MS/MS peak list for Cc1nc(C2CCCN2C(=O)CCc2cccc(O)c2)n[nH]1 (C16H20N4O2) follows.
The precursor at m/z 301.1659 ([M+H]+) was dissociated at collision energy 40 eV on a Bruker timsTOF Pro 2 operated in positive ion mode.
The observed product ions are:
(153.1140 38)
(136.0874 39)
(124.0878 3)
(121.0655 37)
(107.0498 17)
(103.0550 6)
(95.0611 2)
(93.0707 5)
(91.0552 3)
(84.0564 100)
(77.0396 4)
(70.0661 28)
